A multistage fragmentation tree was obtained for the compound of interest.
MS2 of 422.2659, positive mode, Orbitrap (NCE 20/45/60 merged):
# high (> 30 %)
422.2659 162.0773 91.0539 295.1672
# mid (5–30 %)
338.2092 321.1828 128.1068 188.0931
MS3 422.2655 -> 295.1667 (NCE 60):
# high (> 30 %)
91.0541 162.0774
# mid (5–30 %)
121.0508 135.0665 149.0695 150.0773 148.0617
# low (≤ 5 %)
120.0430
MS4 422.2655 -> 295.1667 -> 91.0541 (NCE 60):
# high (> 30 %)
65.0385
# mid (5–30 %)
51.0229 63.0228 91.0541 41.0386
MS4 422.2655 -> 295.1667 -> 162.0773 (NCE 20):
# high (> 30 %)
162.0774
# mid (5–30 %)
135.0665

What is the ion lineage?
C23H32N7O+ -(C7H13NO)-> C16H19N6+ -(C9H12N6)-> C7H7+
C23H32N7O+ -(C7H13NO)-> C16H19N6+ -(C9H11N)-> C7H8N5+
Question: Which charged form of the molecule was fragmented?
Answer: [M+H]+
Question: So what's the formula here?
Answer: C23H31N7O
Question: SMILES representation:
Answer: CC(C)CC(=O)NCCn1ncc2c(N3CCN(Cc4ccccc4)CC3)ncnc21
